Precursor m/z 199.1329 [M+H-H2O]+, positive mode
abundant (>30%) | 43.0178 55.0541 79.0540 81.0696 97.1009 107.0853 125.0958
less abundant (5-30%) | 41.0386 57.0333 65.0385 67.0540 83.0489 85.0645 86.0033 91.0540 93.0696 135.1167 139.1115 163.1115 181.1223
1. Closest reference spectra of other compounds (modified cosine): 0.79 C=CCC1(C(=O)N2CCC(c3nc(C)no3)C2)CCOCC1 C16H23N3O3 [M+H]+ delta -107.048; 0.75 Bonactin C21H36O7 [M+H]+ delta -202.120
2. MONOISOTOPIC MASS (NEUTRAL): 216.1362
3. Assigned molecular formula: C11H20O4
4. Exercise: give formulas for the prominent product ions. 125.0958 C8H13O+, 107.0853 C8H11+, 81.0696 C6H9+, 79.0540 C6H7+, 55.0541 C4H7+
5. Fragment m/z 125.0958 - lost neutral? C3H6O2
6. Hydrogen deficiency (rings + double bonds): 2
7. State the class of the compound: Oxolanes
8. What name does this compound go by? Homononactinic acid
9. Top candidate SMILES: CCC(O)CC1CCC(C(C)C(=O)O)O1
10. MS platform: Orbitrap ID-X, MSn scans merged into one pseudo-MS2
11. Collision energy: stepped or merged NCE 15/20/40/60
